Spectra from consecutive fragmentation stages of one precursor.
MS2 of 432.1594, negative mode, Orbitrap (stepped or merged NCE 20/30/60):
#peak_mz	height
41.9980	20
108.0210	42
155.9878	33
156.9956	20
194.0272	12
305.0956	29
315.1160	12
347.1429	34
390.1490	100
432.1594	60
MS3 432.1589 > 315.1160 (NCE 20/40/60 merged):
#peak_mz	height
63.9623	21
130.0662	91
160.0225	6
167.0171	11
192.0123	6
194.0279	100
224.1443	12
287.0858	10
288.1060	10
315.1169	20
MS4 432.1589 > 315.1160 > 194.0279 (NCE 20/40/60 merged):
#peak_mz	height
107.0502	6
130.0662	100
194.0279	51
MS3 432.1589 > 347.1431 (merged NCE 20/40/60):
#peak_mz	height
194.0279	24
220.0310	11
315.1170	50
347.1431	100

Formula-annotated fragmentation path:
C21H26N3O5S- -(C4H7NO3)-> C17H19N2O2S- -(C8H11N)-> C9H8NO2S-
C21H26N3O5S- -(C3H3NO2)-> C18H23N2O3S-
Adduct: [M-H]-
Formula: C21H27N3O5S
Name: N-[4-(3-{[2-(CYCLOHEX-1-EN-1-YL)ETHYL]SULFAMOYL}-4-METHOXYPHENYL)-3-METHYL-1,2-OXAZOL-5-YL]ACETAMIDE
Smiles: COc1ccc(-c2c(C)noc2NC(C)=O)cc1S(=O)(=O)NCCC1=CCCCC1
